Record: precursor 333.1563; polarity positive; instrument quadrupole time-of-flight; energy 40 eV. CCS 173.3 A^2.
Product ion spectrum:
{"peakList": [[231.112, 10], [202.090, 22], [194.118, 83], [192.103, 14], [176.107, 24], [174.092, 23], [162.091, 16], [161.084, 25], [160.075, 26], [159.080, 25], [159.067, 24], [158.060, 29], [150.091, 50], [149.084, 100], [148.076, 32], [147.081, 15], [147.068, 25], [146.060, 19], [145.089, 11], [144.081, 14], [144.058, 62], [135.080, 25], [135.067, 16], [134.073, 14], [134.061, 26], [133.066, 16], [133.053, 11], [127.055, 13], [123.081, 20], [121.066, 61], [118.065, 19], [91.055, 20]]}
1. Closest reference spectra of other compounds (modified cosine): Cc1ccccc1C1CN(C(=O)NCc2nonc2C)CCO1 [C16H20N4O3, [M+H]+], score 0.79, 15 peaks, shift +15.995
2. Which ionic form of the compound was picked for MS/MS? [M+H]+
3. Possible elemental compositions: C16H20N4O4 (+1.7 ppm), C18H27Cl2F (+4.9 ppm), C16H20F4N2O (-6.5 ppm), C9H25FN6O2S2 (+7.8 ppm); 49 CHNOPSFCl formulas within 10 ppm
4. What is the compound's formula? C16H20N4O4
5. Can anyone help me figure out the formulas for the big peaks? 194.118 C11H16NO2+; 160.075 C10H10NO+; 158.060 C10H8NO+; 150.091 C9H12NO+; 149.084 C7H9N4+; 148.076 C9H10NO+; 134.061 C8H8NO+; 121.066 C8H9O+
6. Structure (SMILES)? O(C)c1cccc(C2CN(C(=O)NCc3nonc3C)CCO2)c1
